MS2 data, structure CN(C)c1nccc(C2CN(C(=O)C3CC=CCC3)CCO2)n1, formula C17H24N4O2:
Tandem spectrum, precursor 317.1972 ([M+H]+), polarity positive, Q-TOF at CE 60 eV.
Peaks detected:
81.070;1.00 [C6H9+],79.054;0.68 [C6H7+],98.061;0.56 [C5H8NO+],124.086;0.38 [C6H10N3+],138.103;0.30 [C7H12N3+],166.098;0.30 [C8H12N3O+],122.072;0.24 [C6H8N3+],152.082;0.17 [C7H10N3O+],97.076;0.17,77.039;0.16 [C6H5+],136.087;0.15 [C7H10N3+],115.055;0.14,117.070;0.11,95.061;0.10 [C5H7N2+],109.064;0.10 [C7H9O+],91.054;0.08 [C7H7+].
